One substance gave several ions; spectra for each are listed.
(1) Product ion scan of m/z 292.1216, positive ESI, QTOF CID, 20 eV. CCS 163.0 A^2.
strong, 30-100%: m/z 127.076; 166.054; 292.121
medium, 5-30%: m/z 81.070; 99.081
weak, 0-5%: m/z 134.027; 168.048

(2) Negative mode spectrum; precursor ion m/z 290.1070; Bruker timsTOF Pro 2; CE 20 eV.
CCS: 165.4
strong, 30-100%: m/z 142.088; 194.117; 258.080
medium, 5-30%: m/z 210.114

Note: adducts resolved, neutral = 291.1143 from 292.1216 as [M+H]+; 291.1143 from 290.1070 as [M-H]-.
{"formula": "C12H21NO5S", "fragments": "from the [M+H]+ precursor, 168.048 C8H10NOS+, 166.054 C5H12NO3S+, 127.076 C7H11O2+, 99.081 C6H11O+, 81.070 C6H9+", "smiles": "COC1CS(=O)(=O)CC1NC(=O)C1CCOC(C)C1"}
